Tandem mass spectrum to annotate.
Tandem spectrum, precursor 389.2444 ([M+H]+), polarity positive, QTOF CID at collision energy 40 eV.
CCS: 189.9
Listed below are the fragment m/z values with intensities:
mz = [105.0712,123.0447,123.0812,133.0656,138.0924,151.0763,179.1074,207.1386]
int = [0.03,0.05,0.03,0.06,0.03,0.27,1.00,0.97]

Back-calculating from [M+H]+, 389.2444 - 1.0073 yields a neutral mass of 388.2371 Da.
With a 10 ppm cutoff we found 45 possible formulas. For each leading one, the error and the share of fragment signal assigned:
C15H32N8O2S +0.6 ppm, 100%
C22H32N2O4 +2.4 ppm, 100%
C16H33N6O3P +5.0 ppm, 100%
Product-ion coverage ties C22H32N2O4 with C15H32N8O2S; formula assigned as C22H32N2O4 (+2.4 ppm, RDBE 8).
Subformula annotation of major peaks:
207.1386 C13H19O2+, loss of C9H14N2O2
179.1074 C11H15O2+, loss of C11H18N2O2
151.0763 C9H11O2+, loss of C13H22N2O2
138.0924 C8H12NO+, loss of C14H21NO3
133.0656 C9H9O+, loss of C13H24N2O3
105.0712 C8H9+, loss of C14H24N2O4
The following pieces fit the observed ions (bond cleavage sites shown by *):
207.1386 *C(C)(C)c1ccc(OCC)c(OCC)c1
138.0924 *C1CCC(=O)NC12CCC2
Answer: C22H32N2O4, CCOc1ccc(C(C)(C)C(=O)NC2CCC(=O)NC23CCC3)cc1OCC
